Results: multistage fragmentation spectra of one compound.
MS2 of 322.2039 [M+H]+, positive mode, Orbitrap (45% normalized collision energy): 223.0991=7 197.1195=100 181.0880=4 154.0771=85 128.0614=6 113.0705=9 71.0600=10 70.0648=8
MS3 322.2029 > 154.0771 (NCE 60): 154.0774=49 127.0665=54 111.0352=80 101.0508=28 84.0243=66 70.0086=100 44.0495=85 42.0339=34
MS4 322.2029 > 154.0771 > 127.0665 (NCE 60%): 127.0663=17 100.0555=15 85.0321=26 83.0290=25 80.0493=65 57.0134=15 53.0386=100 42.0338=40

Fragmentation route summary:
C16H25FN5O+ -(C9H16N2O)-> C7H9FN3+ -(CHN)-> C6H8FN2+
- What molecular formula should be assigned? C16H24FN5O
- Putative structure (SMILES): Cc1ncnc(N2CCN(C(=O)NC3CCCCC3)CC2)c1F
